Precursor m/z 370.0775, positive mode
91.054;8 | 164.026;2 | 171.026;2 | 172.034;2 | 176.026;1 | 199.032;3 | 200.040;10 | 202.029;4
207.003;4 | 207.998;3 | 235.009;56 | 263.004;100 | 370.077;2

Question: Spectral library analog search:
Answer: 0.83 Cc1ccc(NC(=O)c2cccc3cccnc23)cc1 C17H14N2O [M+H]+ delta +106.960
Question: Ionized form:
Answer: [M+H]+
Question: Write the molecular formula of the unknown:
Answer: C19H16ClN3OS
Question: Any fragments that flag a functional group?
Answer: 91.054 = benzyl/tropylium
Question: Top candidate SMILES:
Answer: O=C(CSc1ccc(-c2ccc(Cl)cc2)nn1)NCc1ccccc1
Question: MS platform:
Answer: Orbitrap ID-X
Question: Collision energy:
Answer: merged NCE 15/20/60
